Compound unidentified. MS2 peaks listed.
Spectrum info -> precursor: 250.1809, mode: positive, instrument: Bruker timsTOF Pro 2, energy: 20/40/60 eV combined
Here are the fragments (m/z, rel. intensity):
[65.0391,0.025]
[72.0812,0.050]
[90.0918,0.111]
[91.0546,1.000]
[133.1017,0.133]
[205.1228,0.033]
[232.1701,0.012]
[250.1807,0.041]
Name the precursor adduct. [M+H]+. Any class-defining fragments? 91.0546 = benzyl/tropylium. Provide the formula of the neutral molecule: C15H23NO2. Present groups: amide; alcohol; benzene ring. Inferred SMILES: CCCC(C(=O)N(CC)CCO)c1ccccc1.
